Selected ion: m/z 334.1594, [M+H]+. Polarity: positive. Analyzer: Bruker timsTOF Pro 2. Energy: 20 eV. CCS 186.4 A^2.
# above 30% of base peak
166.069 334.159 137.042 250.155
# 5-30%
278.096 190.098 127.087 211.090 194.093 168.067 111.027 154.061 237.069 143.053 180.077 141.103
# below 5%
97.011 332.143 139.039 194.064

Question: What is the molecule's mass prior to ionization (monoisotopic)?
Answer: 333.1511
Question: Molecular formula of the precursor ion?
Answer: C17H24N3O2S+
Question: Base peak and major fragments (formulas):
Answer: 278.096 C13H16N3O2S+, 250.155 C13H20N3O2+, 211.090 C10H15N2OS+, 194.093 C9H12N3O2+, 190.098 C10H12N3O+, 166.069 C9H12NS+, 137.042 C8H9S+, 127.087 C6H11N2O+
Question: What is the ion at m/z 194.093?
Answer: C9H12N3O2+
Question: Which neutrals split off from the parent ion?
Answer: C4H8 (butene) to 278.096
Question: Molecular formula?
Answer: C17H23N3O2S
Question: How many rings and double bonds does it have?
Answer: 8
Question: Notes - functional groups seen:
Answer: amide; tertiary amine; pyrrolidine; thiophene
Question: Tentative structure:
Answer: CC(C)(C)c1cc(NC(=O)CN2CCCC2c2cccs2)on1
Question: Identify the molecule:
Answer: N-(3-tert-butyl-1,2-oxazol-5-yl)-2-[2-(thiophen-2-yl)pyrrolidin-1-yl]acetamide
